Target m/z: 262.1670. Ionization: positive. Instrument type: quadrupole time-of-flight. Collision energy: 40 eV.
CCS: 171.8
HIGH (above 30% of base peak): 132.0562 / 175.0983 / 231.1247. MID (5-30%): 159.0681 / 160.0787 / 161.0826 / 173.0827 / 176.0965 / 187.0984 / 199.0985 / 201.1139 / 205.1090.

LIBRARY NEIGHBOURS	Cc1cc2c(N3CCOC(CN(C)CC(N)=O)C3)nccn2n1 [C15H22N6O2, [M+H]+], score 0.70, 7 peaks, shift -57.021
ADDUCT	[M+H]+
NEUTRAL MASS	261.1590
FORMULA	C13H19N5O
PRECURSOR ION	C13H20N5O+
FRAGMENTS	231.1247 C12H15N4O+, 205.1090 C10H13N4O+, 201.1139 C11H13N4+, 187.0984 C10H11N4+, 175.0983 C9H11N4+, 173.0827 C9H9N4+, 161.0826 C8H9N4+, 132.0562 C7H6N3+
SMILES	CCc1nc(C#N)cc(N2CCN(C)CC2CO)n1
